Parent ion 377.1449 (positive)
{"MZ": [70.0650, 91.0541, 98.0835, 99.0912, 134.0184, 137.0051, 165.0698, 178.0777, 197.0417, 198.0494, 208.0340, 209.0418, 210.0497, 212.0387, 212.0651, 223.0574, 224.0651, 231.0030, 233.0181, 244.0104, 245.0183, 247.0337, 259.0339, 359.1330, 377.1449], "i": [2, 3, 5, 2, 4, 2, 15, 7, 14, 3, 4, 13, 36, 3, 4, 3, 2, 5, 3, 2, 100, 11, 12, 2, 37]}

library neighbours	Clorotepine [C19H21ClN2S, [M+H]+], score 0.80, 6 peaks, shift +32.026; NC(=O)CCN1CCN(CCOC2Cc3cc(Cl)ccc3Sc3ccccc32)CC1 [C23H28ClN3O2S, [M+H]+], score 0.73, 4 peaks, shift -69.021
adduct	[M+H]+
neutral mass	376.1376
formula	C20H25ClN2OS
fragments	245.0183 C14H10ClS+, 210.0497 C14H10S+, 197.0417 C13H9S+
smiles	N1(C)CCN(Cc2ccccc2Sc2ccc(Cl)cc2C(C)O)CC1
instrument	Orbitrap ID-X, MSn scans merged into one pseudo-MS2
collision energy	NCE 20/30/40/60 merged
